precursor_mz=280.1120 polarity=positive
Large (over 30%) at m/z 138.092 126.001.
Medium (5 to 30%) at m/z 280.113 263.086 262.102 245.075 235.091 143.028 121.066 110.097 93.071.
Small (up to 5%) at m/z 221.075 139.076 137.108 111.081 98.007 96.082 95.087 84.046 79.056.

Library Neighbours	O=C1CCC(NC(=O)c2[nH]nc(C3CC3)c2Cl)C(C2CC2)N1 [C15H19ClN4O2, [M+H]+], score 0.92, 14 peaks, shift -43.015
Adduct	[M+H]+
Neutral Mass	279.1041
Formula	C13H17N3O2S
Groups	amide; lactam
Smiles	N(C(=O)c1cc(C)sn1)C1CCC(=O)NC1C1CC1
Instrument	Bruker timsTOF Pro 2
Collision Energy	20 eV
Ccs	168.9
